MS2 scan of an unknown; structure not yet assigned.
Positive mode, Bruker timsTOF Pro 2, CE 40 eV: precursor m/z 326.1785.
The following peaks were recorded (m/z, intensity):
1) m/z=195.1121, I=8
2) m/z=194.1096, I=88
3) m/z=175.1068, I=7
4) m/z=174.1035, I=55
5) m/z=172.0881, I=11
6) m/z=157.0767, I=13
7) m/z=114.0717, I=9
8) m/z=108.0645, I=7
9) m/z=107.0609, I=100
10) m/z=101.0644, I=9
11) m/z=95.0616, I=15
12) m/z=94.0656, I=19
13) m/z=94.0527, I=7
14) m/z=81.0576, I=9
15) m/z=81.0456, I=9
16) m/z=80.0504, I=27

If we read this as [M+H]+, the neutral should be 326.1785 - 1.0073 = 325.1712 Da.
Even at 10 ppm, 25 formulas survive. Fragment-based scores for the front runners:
C15H21F2N5O -0.6 ppm, 97%
C17H25ClFN3 -2.7 ppm, 89%
C18H20FN5 +2.9 ppm, 95%
C15H24FN5S -7.4 ppm, 95%
C13H23N7OS +8.4 ppm, 70%
Tied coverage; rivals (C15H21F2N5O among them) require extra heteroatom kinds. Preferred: C18H20FN5, +2.9 ppm, RDBE 11.
Main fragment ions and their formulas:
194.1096 C10H13FN3+, loss of C8H8N2
174.1035 C10H12N3+, loss of C8H9FN2
157.0767 C10H9N2+, loss of C8H12FN3
107.0609 C6H7N2+, loss of C12H14FN3
95.0616 C5H7N2+, loss of C13H14FN3
94.0656 C6H8N+, loss of C12H13FN4
80.0504 C5H6N+, loss of C13H15FN4
Interpreted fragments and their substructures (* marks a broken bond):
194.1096 *CC1CC(F)CN1Cc1ncccn1
174.1035 *CC1CC(*)CN1Cc1ncccn1
157.0767 *C(*)CNCc1ccc(C#N)cc1
95.0616 *Cc1ncccn1
Match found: C18H20FN5 / N#Cc1ccc(CNCC2CC(F)CN2Cc2ncccn2)cc1
